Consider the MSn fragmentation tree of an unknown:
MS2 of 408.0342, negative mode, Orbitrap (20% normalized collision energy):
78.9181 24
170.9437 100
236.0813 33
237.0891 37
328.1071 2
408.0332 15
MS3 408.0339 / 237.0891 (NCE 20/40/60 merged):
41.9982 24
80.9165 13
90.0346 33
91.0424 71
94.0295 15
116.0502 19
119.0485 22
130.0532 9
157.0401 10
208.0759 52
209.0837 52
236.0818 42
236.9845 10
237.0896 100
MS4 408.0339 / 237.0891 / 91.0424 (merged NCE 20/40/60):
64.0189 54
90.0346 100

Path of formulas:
C20H15BrN3O2-, minus C6H4BrO gives C14H11N3O-, minus C8H6N2O gives C6H5N-
Q: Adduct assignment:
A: [M-H]-
Q: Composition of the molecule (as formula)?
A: C20H16BrN3O2
Q: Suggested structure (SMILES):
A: c1cc(COc2ccccc2Br)ccc1C(=O)NN=Cc1ccncc1
